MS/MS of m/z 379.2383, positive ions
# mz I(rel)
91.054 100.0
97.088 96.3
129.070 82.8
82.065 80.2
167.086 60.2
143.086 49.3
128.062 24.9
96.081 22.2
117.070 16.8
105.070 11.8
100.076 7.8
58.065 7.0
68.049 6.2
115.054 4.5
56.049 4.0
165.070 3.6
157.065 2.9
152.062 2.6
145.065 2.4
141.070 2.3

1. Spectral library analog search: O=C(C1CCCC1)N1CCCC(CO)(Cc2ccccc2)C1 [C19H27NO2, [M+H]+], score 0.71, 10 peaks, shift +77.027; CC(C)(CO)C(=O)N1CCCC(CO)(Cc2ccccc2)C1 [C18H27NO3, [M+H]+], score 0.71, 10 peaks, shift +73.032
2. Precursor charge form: [M+H]+
3. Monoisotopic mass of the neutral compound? 378.2307
4. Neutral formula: C24H30N2O2
5. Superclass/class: Diphenylmethanes
6. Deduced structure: CCN1CC(CCN2CCOCC2)C(c2ccccc2)(c2ccccc2)C1=O
7. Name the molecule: doxapram
8. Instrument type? Orbitrap ID-X
9. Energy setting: 60% (normalized)
